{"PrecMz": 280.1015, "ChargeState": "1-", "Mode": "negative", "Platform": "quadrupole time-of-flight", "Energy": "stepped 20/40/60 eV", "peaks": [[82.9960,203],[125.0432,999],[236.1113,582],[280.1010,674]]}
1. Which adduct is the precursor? [M-H]-
2. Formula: C14H19NO3S
3. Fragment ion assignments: 236.1113 C13H18NOS-, 125.0432 C7H9S-, 82.9960 C4H3S-
4. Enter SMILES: CC(C)c1ccsc1C(=O)N1CCCC(C(=O)O)C1
